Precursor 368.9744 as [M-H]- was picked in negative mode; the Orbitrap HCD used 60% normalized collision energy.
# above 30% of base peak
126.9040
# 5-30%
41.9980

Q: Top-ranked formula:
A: C13H11IN2O3
Q: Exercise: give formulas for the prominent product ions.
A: 41.9980 CNO-
Q: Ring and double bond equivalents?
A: 9
Q: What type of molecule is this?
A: Benzenoids > Benzene and substituted derivatives > Benzoic acids and derivatives
Q: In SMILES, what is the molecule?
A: c1(C(=O)NNC(=O)c2ccoc2C)ccccc1I
